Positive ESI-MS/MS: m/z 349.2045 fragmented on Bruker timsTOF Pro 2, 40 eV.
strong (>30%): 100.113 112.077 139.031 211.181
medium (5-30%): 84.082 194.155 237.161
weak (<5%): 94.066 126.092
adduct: [M+H]+
neutral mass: 348.1962
formula: C18H25FN4O2
fragments: 237.161 C13H21N2O2+; 211.181 C12H23N2O+; 139.031 C6H4FN2O+; 126.092 C7H12NO+; 112.077 C6H10NO+; 100.113 C6H14N+; 84.082 C5H10N+
smiles: CC1CCN(C(=O)C2CCN(C(=O)Nc3ccncc3F)CC2)CC1
name: N-(3-fluoropyridin-4-yl)-4-(4-methylpiperidine-1-carbonyl)piperidine-1-carboxamide
